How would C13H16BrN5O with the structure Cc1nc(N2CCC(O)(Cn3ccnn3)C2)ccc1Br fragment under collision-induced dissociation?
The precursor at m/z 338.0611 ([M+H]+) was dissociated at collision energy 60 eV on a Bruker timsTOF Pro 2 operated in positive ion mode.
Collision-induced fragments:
**large** 142.9496 169.9604 198.9873
**medium** 90.0346 91.0425 171.9756 213.0031
